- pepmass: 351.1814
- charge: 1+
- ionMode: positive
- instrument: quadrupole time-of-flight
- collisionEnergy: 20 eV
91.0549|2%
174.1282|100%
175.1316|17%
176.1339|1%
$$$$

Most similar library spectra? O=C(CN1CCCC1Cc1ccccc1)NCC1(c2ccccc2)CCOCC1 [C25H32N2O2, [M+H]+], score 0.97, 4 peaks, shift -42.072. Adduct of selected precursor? [M+H]+. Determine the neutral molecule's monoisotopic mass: 350.1743. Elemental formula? C20H22N4O2. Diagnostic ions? 91.0549 = benzyl/tropylium. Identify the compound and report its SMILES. N1(Cc2ccccc2)CCCCC1c1nc(-c2ccnc(OC)c2)no1.
